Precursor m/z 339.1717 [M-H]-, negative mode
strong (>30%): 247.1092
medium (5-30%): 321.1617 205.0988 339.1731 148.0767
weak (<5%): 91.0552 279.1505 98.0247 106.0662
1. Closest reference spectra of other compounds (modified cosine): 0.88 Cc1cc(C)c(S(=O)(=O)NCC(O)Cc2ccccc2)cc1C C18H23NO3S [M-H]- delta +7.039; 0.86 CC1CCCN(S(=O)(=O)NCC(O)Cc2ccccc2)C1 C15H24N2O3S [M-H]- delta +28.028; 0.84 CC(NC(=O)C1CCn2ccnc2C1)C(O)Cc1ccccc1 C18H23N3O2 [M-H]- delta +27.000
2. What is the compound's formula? C20H24N2O3
3. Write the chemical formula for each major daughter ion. 321.1617 C20H21N2O2-, 247.1092 C13H15N2O3-, 205.0988 C11H13N2O2-
4. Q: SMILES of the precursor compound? CC(=O)Nc1ccc(C)c(C(=O)NC(C)C(O)Cc2ccccc2)c1
5. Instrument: Bruker timsTOF Pro 2
6. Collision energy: 20/40/60 eV combined
7. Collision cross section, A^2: 186.1
